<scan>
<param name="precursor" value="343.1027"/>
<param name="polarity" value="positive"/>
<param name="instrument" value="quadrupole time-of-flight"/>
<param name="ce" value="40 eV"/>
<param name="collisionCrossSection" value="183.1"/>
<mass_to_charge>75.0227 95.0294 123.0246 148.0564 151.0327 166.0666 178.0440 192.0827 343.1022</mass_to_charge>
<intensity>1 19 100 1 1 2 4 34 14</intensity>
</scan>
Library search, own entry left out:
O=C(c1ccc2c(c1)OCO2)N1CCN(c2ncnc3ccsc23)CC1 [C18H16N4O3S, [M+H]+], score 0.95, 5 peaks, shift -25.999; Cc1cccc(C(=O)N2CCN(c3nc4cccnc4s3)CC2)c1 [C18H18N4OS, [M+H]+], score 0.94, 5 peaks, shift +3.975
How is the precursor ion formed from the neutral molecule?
[M+H]+
Suggest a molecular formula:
C17H15FN4OS
Fragmentation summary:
192.0827 C11H11FNO+; 123.0246 C7H4FO+; 95.0294 C6H4F+
What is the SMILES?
O=C(c1cccc(F)c1)N1CCN(c2nc3cccnc3s2)CC1
Best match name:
1-(3-fluorobenzoyl)-4-{[1,3]thiazolo[5,4-b]pyridin-2-yl}piperazine
